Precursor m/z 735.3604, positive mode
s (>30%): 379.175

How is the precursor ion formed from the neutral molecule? [2M+Na]+. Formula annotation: C19H24N4O3. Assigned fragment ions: 379.175 C19H24N4NaO3+. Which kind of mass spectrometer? Bruker timsTOF Pro 2. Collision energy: stepped 20/40/60 eV. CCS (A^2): 265.2.
